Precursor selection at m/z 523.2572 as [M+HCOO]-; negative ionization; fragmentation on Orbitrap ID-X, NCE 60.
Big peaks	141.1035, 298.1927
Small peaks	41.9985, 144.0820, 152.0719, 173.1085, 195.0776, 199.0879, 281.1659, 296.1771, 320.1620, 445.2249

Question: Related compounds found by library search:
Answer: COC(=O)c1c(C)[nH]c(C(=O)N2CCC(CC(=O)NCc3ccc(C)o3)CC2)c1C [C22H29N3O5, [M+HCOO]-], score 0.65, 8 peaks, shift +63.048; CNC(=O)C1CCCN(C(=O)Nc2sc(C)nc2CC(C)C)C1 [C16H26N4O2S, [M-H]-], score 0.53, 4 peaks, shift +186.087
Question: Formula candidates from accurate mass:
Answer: C27H34N4O4 (+2.1 ppm), C17H40F2N6O3S2 (+3.9 ppm), C29H41Cl2F (+4.3 ppm); 74 CHNOPSFCl formulas within 5 ppm
Question: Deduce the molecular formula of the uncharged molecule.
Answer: C27H34N4O4
Question: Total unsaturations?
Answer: 13
Question: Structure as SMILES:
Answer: COC(=O)c1c(C)[nH]c(C(=O)N2CCC(CC(=O)NCCc3c[nH]c4ccc(C)cc34)CC2)c1C
